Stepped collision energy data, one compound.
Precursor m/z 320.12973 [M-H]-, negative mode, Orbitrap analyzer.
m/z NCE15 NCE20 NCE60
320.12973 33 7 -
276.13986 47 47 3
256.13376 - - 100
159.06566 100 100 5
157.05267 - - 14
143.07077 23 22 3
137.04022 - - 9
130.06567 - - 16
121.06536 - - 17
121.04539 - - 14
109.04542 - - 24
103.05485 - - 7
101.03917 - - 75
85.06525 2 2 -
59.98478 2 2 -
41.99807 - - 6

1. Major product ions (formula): 276.13986 C16H19FNO2-, 256.13376 C16H18NO2-, 157.05267 C10H7NO-, 130.06567 C9H8N-, 121.06536 C8H9O-, 121.04539 C8H6F-, 109.04542 C7H6F-, 101.03917 C8H5-
2. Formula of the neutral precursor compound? C17H20FNO4
3. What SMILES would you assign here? CC1(C(=O)N2CCc3cc(F)c(C(=O)O)cc3C2)CCCOC1
